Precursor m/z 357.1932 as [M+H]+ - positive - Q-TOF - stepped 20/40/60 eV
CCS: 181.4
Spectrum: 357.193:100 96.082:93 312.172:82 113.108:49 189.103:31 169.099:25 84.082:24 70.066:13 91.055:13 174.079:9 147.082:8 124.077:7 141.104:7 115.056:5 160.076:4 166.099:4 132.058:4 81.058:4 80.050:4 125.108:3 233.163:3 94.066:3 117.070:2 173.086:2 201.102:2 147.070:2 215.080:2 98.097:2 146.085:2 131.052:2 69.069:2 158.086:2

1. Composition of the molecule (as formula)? C19H24N4O3
2. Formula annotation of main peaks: 312.172 C18H22N3O2+, 113.108 C6H13N2+, 96.082 C6H10N+
3. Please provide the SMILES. COc1cccc(C2(c3noc(CN4CCCCC(N)C4=O)n3)CC2)c1
4. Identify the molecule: 3-amino-1-({3-[1-(3-methoxyphenyl)cyclopropyl]-1,2,4-oxadiazol-5-yl}methyl)azepan-2-one
